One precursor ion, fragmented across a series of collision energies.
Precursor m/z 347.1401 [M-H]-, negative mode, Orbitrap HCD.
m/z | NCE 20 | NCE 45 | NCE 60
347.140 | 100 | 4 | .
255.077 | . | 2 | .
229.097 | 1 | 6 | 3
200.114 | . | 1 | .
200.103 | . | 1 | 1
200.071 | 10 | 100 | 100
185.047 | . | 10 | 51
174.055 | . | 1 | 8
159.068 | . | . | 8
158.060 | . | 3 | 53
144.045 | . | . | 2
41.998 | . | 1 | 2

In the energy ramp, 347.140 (C21H19N2O3-) starts as the base peak and 200.071 (C12H10NO2-) ends as it.
What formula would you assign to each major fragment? 200.071 C12H10NO2-, 185.047 C11H7NO2-, 158.060 C10H8NO-
Write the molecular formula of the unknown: C21H20N2O3
Tentative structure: COC(=O)c1ccc2[nH]c3c(c2c1)CCN(C(=O)Cc1ccccc1)C3
